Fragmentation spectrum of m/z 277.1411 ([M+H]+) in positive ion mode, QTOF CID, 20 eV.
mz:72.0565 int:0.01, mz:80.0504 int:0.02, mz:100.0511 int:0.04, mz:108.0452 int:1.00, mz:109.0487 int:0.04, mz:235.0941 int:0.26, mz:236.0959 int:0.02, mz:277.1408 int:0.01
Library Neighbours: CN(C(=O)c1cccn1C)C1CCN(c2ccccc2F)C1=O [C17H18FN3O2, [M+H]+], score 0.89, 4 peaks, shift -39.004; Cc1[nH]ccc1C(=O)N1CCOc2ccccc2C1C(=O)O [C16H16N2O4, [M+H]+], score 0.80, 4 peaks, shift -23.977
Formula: C12H16N6O2
Smiles: CC(C)Oc1ccc(CNC(=O)Cn2cnnn2)cn1
